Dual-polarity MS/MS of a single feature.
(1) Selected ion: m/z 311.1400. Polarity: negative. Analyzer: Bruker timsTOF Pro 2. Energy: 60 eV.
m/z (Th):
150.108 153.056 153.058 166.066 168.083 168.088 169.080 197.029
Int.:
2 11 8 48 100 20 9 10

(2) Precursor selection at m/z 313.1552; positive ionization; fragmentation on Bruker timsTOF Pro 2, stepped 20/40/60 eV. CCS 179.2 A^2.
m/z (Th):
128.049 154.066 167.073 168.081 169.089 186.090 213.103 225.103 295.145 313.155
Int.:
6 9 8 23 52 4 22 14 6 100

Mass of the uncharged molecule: 312.1473 from 311.1400 as [M-H]-, 312.1479 from 313.1552 as [M+H]+.
Formula: C18H20N2O3
Fragments: from the [M-H]- precursor, 169.080 C11H9N2-, 168.083 C12H10N-, 166.066 C12H8N-, 153.058 C11H7N-
Smiles: c1cccc2c(C(=O)NCC3(O)CCOC3)cc(C3CC3)nc12
Name: 2-cyclopropyl-N-[(3-hydroxyoxolan-3-yl)methyl]quinoline-4-carboxamide
